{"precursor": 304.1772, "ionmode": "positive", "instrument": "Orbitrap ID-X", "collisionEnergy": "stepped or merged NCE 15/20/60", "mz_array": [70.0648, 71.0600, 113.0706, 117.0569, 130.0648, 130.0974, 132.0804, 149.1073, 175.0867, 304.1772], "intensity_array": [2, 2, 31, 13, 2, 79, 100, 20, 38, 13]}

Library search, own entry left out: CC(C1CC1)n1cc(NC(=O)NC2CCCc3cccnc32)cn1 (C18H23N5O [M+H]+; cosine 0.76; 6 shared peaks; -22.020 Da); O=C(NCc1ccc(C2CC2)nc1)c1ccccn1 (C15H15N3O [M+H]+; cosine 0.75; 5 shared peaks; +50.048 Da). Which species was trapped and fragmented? [M+H]+. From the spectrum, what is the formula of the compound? C15H21N5O2. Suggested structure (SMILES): O=C(NCCN1CCNC1=O)NC1CCCc2cccnc21.
